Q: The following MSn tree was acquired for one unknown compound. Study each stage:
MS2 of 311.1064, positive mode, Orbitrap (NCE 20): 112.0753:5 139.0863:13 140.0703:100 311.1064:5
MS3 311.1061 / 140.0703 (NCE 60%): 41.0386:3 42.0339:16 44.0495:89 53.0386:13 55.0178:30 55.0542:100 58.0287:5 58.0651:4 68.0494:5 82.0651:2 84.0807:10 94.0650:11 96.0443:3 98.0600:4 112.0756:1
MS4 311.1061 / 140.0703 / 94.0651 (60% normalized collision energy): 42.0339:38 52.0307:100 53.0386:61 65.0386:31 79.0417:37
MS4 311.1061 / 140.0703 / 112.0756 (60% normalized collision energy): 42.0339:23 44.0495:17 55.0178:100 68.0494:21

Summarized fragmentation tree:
C14H19N2O4S+, minus C7H9NO2S gives C7H10NO2+, minus CH2O2 gives C6H8N+
C14H19N2O4S+, minus C7H9NO2S gives C7H10NO2+, minus CO gives C6H10NO+
What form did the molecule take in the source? [M+H]+. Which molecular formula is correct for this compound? C14H18N2O4S. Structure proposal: c1(S(=O)(=O)NC(=O)C2CCN(C)C(=O)C2)ccccc1C.
